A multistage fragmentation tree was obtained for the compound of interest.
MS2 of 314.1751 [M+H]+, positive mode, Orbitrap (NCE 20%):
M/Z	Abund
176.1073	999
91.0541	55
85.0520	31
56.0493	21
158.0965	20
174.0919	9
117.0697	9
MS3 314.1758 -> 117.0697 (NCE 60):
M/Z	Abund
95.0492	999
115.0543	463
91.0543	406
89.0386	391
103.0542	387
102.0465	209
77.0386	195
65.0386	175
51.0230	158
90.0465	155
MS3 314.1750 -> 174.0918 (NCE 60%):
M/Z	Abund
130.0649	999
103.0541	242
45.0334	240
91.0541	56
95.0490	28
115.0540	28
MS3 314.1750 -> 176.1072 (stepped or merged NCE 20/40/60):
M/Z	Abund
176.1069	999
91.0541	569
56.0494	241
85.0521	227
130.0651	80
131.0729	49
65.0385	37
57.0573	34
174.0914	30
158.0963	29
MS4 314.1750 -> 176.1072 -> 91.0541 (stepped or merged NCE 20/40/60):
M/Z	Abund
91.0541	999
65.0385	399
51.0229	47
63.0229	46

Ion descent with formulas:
C19H24NO3+ -(C10H15NO3)-> C9H9+
C19H24NO3+ -(C8H12O2)-> C11H12NO+
C19H24NO3+ -(C8H10O2)-> C11H14NO+ -(C4H7NO)-> C7H7+
Q: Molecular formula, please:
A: C19H23NO3
Q: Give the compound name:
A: Reboxetine
Q: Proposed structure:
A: CCOc1ccccc1OC(c1ccccc1)C1CNCCO1
